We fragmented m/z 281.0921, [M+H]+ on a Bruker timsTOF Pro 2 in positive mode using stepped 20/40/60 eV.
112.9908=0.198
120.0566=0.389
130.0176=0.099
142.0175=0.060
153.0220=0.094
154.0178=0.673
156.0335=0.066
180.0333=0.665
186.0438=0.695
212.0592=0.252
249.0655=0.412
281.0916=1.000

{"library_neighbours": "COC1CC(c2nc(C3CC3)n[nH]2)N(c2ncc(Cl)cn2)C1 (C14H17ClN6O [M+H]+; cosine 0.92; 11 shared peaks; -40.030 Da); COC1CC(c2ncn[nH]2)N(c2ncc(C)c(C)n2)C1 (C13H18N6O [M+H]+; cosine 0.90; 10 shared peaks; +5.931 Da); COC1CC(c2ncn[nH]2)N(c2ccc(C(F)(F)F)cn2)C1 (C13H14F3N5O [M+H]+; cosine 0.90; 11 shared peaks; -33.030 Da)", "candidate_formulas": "C16H12N2O3 (+0.1 ppm), C11H13ClN6O (+3.2 ppm), C13H19ClF2S (-5.6 ppm); 36 CHNOPSFCl formulas within 10 ppm", "formula": "C11H13ClN6O", "fragments": "249.0655 C10H10ClN6+; 212.0592 C9H11ClN3O+; 186.0438 C7H9ClN3O+; 180.0333 C8H7ClN3+; 154.0178 C6H5ClN3+", "smiles": "COC1CC(c2ncn[nH]2)N(c2ncc(Cl)cn2)C1"}
